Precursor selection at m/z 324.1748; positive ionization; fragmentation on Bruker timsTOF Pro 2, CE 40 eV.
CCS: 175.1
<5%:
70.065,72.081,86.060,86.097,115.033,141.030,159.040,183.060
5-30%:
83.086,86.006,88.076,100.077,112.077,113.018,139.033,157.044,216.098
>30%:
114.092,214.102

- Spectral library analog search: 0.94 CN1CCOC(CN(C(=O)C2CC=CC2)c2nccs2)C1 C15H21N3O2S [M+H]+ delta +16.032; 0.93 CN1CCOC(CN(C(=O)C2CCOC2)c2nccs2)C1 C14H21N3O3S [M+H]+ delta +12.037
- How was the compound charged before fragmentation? [M+H]+
- Candidate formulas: C16H25N3O2S (+2.4 ppm), C13H23F6NO (-2.7 ppm), C16H22FN3O3 (+9.3 ppm), C14H24F3N3S (+10.0 ppm); 28 CHNOPSFCl formulas within 10 ppm
- Deduce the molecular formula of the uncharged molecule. C16H25N3O2S
- Fragmentation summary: 214.102 C9H16N3OS+; 157.044 C6H9N2OS+; 139.033 C6H7N2S+; 114.092 C6H12NO+; 83.086 C6H11+
- Structure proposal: c1cnc(N(CC2CN(C)CCO2)C(=O)CC2CCCC2)s1
- Which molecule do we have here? 2-cyclopentyl-N-[(4-methylmorpholin-2-yl)methyl]-N-(1,3-thiazol-2-yl)acetamide
